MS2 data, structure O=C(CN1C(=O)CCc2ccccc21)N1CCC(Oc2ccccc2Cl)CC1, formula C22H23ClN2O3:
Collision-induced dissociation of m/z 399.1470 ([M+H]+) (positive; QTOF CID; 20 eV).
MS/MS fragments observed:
132.0817 4 C9H10N+
160.0763 35 C10H10NO+
188.0713 100 C11H10NO2+
212.0846 23 C11H15ClNO+
CCS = 193.5
